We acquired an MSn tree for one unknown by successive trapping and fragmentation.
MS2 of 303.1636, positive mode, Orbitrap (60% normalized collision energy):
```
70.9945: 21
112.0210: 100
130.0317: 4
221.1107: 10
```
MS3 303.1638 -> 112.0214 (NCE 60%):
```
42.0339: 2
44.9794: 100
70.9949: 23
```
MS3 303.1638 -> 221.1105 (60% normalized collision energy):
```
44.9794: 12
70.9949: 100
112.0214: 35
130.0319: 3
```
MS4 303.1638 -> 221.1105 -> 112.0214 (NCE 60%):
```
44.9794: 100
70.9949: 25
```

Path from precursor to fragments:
C16H23N4S+ -(C11H17N3)-> C5H6NS+
C16H23N4S+ -(C4H6N2)-> C12H17N2S+ -(C7H11N)-> C5H6NS+
{"adduct": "[M+H]+", "formula": "C16H22N4S", "smiles": "Cc1cnn(C2CC3CCC(C2)N3Cc2csc(C)n2)c1"}
